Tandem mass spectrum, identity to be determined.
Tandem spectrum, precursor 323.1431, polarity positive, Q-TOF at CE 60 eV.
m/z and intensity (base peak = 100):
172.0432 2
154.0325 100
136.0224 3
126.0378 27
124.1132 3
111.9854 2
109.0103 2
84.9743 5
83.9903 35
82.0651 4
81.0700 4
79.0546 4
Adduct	[M+H]+
Neutral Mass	322.1351
Precursor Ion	C16H23N2O3S+
Fragments	154.0325 C7H8NOS+, 136.0224 C7H6NS+, 126.0378 C6H8NS+, 83.9903 C3H2NS+, 82.0651 C5H8N+, 81.0700 C6H9+, 79.0546 C6H7+
Formula	C16H22N2O3S
Rdbe	7
Groups	carboxylic acid, amide, pyrrolidine, thiazole
Smiles	O=C(O)C1CC2CCCCC2N1C(=O)c1csc(C(C)C)n1
